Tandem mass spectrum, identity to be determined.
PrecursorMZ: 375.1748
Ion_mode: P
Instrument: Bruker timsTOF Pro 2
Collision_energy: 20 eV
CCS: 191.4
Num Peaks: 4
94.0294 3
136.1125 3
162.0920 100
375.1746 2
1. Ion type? [M+H]+
2. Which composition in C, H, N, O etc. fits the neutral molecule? C20H26N2O3S
3. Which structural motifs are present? amide; sulfone; benzene ring
4. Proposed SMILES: CCC(CS(=O)(=O)c1ccccc1)NC(=O)c1cccn1C1CCCC1
5. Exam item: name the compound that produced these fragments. N-[1-(benzenesulfonyl)butan-2-yl]-1-cyclopentyl-1H-pyrrole-2-carboxamide
